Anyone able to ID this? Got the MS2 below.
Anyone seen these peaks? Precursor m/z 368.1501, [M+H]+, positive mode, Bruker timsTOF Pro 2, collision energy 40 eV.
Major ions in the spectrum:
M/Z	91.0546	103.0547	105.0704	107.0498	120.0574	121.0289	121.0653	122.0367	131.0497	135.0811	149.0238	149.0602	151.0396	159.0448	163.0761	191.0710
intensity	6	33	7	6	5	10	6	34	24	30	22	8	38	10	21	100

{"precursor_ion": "C21H22NO5+", "formula": "C21H21NO5", "smiles": "C(=C)COc1ccc(C(=O)NC2(C(=O)O)Cc3ccccc3C2)cc1OC"}
